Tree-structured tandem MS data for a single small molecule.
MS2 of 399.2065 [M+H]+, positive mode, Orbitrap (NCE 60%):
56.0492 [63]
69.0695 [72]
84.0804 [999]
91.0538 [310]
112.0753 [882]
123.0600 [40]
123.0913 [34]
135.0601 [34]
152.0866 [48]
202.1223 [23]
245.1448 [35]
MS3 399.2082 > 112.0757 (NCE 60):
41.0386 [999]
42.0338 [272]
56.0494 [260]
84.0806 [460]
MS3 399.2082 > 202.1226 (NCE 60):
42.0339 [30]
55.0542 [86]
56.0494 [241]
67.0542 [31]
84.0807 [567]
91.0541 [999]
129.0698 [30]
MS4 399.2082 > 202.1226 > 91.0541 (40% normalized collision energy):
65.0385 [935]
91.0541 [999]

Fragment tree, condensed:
C23H28FN2O3+ -(C17H18FNO2)-> C6H10NO+
C23H28FN2O3+ -(C10H12FNO2)-> C13H16NO+ -(C6H9NO)-> C7H7+
Formula	C23H27FN2O3
Smiles	CC(O)(CNC(=O)C1CCCN(C(=O)Cc2ccccc2)C1)c1ccc(F)cc1
